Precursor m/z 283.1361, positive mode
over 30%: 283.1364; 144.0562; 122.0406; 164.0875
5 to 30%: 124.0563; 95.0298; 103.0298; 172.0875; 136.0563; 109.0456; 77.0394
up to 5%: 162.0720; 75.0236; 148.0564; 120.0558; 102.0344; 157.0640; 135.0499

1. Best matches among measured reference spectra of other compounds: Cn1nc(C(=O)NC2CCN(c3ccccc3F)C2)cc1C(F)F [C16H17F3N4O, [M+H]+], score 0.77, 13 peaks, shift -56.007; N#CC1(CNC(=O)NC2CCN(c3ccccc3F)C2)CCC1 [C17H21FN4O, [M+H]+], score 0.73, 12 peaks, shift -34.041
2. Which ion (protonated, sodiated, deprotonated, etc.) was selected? [M+H]+
3. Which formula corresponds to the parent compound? C16H15FN4
4. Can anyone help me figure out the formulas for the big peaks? 164.0875 C10H11FN+, 144.0562 C8H6N3+, 122.0406 C7H5FN+
5. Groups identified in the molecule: aniline nitrogen; nitrile; benzene ring; pyridine; pyrrolidine; aryl fluoride
6. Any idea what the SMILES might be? N#Cc1ccc(NC2CCN(c3ccccc3F)C2)nc1
7. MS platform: Bruker timsTOF Pro 2
8. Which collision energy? 20/40/60 eV combined
9. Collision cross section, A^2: 166.1
